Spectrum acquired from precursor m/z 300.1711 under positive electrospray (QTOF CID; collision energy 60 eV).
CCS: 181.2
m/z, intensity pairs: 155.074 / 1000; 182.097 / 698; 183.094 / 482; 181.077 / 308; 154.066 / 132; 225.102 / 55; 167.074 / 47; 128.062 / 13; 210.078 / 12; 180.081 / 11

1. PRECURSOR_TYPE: [M+H]+
2. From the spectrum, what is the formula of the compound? C17H21N3O2
3. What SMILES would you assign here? CC(NC(=O)NCCCO)c1ccc(-c2ccncc2)cc1
